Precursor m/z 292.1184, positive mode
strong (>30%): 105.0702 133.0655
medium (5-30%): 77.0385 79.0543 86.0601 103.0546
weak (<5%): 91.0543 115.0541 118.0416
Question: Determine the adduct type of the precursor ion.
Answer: [M+H]+
Question: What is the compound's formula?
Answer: C15H17NO5
Question: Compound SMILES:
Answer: O=C(O)C1CN(C(=O)Cc2ccc3c(c2)CCO3)CCO1
Question: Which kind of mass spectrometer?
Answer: Bruker timsTOF Pro 2
Question: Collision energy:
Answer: 60 eV
Question: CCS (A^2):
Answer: 165.3
